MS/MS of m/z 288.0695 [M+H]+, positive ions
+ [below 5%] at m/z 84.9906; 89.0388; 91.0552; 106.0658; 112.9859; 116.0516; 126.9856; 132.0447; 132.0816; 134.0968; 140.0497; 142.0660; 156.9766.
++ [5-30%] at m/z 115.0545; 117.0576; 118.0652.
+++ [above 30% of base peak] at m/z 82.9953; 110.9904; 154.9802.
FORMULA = C15H13NO3S
DIAGNOSTIC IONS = 91.0552 = benzyl/tropylium
RDBE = 10
SMILES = CC1CN(C(=O)c2ccc(C(=O)O)s2)c2ccccc21
INSTRUMENT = Bruker timsTOF Pro 2
COLLISION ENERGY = 60 eV
CCS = 164.1
